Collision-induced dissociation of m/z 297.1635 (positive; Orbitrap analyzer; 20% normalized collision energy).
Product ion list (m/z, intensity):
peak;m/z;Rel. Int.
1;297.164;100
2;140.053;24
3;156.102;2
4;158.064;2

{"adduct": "[M+H]+", "formula": "C15H24N2O2S", "smiles": "C1C(CCC(=O)O)CCCN1Cc1csc(C(C)C)n1"}
